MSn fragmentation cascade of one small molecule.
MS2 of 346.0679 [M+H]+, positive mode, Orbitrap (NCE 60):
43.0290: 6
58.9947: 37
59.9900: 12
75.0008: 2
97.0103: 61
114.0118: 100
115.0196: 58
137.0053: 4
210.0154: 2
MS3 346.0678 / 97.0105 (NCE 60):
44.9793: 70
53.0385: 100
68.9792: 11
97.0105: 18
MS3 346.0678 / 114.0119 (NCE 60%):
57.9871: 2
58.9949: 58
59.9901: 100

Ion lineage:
C16H16N3O2S2+, minus C11H11N3O2S gives C5H5S+
C16H16N3O2S2+, minus C13H12O2S gives C3H4N3S+
MolecularFormula: C16H15N3O2S2
Exam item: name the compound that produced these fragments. N-{5-[(4-methylphenoxy)methyl]-1,3,4-thiadiazol-2-yl}-2-(2-thienyl)acetamide
Candidate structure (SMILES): Cc1ccc(OCc2nnc(NC(=O)Cc3cccs3)s2)cc1
